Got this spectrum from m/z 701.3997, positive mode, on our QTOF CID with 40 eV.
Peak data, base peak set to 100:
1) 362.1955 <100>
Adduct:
[2M+Na]+
Composition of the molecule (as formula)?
C19H25N5O
